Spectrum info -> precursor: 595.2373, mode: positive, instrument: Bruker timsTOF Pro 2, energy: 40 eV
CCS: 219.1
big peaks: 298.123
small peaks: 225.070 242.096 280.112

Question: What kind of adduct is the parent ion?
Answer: [2M+H]+
Question: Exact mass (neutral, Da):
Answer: 297.1147
Question: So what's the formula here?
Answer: C13H19N3O3S
